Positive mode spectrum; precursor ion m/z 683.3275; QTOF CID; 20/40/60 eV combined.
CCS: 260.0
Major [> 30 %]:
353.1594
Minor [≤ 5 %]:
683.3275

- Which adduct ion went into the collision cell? [2M+Na]+
- Formula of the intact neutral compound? C17H22N4O3
- Assign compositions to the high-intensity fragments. 353.1594 C17H22N4NaO3+
